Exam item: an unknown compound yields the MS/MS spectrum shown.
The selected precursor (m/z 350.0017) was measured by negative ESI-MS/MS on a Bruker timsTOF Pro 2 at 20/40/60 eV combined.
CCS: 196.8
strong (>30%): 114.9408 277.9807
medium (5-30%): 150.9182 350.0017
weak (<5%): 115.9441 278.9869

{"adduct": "[M-H]-", "formula": "C13H15Cl2NO4S", "smiles": "O=C(O)CCN(CC1CCCO1)C(=O)c1cc(Cl)sc1Cl"}
